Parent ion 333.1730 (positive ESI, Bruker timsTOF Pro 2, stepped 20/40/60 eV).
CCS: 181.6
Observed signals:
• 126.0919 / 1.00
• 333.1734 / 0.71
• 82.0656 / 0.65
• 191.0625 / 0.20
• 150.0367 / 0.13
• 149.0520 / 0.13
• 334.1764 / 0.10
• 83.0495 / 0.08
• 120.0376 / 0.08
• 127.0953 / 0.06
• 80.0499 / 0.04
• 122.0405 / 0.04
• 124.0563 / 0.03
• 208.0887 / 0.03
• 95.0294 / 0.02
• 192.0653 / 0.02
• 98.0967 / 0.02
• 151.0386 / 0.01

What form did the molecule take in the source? [M+H]+. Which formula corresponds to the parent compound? C17H21FN4O2. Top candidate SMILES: C1CNCCC1CC(=O)NC(c1noc(C)n1)c1ccccc1F. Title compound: N-[(2-fluorophenyl)(5-methyl-1,2,4-oxadiazol-3-yl)methyl]-2-(piperidin-4-yl)acetamide.
